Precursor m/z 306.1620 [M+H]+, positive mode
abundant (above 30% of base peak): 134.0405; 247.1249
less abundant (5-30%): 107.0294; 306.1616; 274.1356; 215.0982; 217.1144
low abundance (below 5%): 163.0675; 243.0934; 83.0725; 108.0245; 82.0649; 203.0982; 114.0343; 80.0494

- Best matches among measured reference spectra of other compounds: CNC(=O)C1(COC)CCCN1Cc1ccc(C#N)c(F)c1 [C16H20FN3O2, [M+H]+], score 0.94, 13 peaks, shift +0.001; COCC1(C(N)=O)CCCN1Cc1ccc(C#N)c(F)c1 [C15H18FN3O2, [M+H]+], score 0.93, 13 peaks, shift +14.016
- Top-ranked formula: C16H20FN3O2
- Fragment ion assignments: 274.1356 C15H17FN3O+; 247.1249 C14H16FN2O+; 217.1144 C13H14FN2+; 215.0982 C13H12FN2+; 163.0675 C9H8FN2+; 134.0405 C8H5FN+; 107.0294 C7H4F+
- What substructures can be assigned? amide; methoxy; tertiary amine; nitrile; benzene ring; pyrrolidine; aryl fluoride
- Proposed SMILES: N1(Cc2cccc(C#N)c2F)CCCC1(COC)C(=O)NC
- Instrument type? Bruker timsTOF Pro 2
- Which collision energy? stepped 20/40/60 eV
- Collision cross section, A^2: 172.2
